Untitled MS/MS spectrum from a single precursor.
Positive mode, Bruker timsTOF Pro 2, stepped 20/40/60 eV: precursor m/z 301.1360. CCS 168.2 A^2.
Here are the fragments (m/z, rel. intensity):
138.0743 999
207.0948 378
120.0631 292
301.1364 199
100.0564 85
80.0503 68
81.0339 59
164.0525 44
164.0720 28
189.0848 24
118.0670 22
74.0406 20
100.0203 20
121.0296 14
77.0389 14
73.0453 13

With [M+H]+ as the ion type, we get M = 301.1360 - 1.0073 = 300.1287.
38 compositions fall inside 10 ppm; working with C14H18F2N2O3 (+0.6 ppm; RDBE 6).
Annotated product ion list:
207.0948 C8H13F2N2O2+, loss of C6H6O
164.0525 C6H8F2NO2+, loss of C8H11NO
138.0743 C5H10F2NO+, loss of C9H9NO2
120.0631 C5H8F2N+, loss of C9H11NO3
100.0564 C5H7FN+, loss of C9H12FNO3
81.0339 C5H5O+, loss of C9H14F2N2O2
Output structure O=C(NCCOc1ccccc1)N1CC(F)(F)CC1CO, formula C14H18F2N2O3.
